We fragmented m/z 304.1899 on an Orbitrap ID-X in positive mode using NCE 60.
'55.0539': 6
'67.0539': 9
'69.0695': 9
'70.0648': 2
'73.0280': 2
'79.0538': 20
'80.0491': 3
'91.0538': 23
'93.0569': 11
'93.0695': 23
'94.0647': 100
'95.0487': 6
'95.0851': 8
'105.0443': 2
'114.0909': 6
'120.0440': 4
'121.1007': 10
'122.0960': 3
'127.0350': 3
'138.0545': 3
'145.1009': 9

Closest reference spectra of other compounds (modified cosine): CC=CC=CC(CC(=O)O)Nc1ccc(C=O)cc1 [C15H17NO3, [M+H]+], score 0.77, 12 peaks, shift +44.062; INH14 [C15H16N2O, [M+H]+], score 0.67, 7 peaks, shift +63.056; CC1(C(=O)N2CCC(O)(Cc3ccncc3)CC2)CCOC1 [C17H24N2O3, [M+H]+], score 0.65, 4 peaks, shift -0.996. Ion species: [M+H]+. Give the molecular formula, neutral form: C18H25NO3. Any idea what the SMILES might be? CCOC(=O)c1ccc(NC(=O)CCC2CCCCC2)cc1.
